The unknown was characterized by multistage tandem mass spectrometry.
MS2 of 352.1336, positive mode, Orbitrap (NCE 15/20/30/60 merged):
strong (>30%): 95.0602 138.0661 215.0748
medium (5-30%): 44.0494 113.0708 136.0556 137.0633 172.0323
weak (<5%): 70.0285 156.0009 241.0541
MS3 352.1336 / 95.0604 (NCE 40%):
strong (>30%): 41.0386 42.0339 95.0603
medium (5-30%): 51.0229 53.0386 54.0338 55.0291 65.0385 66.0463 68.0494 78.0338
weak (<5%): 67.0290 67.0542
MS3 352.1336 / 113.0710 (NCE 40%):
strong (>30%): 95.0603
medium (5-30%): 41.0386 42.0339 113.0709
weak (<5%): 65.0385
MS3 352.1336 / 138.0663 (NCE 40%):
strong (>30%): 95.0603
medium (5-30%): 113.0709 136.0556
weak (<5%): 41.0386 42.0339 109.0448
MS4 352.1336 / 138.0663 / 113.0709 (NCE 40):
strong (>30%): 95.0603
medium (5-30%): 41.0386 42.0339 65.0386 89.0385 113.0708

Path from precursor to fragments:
C16H20ClFN5O+, minus C11H13ClFN3O gives C5H7N2+
C16H20ClFN5O+, minus C11H11ClFN3 gives C5H9N2O+
C16H20ClFN5O+, minus C10H12ClFN2 gives C6H8N3O+
1. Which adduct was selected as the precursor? [M+H]+
2. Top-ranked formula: C16H19ClFN5O
3. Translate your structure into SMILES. Cc1cc(CNC(=O)N2CCN(c3ccc(F)cc3Cl)CC2)n[nH]1
